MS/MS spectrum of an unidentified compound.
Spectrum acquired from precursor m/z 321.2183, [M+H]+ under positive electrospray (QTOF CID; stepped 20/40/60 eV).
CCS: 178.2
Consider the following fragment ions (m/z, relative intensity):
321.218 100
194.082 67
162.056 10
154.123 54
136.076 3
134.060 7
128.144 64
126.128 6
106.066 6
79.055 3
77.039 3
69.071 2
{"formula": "C18H28N2O3", "smiles": "CCc1[nH]c(C(=O)N2CC(C)CCCC2C)c(C)c1C(=O)OC"}
